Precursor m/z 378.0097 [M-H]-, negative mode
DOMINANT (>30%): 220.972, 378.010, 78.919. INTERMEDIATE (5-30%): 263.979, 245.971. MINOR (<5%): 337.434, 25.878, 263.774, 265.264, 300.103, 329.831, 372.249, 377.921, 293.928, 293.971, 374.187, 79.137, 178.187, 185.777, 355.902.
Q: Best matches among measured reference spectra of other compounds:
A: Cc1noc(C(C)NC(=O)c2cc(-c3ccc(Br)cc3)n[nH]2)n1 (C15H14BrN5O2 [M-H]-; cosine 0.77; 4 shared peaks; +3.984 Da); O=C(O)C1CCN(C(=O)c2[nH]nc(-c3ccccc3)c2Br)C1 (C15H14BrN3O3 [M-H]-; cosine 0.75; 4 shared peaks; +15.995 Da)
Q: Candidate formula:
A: C15H14BrN3O4
Q: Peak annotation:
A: 263.979 C10H7BrN3O-; 220.972 C9H6BrN2-; 78.919 Br-
Q: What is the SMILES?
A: O=C(O)C1CN(C(=O)c2cn(-c3ccc(Br)cc3)cn2)CCO1
Q: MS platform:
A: Bruker timsTOF Pro 2
Q: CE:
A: 40 eV
Q: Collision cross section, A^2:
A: 179.3
